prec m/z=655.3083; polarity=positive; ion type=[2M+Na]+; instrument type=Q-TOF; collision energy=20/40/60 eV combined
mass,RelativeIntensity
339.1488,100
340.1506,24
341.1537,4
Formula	C18H21FN2O2
Precursor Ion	C36H42F2N4NaO4+
Rdbe	9
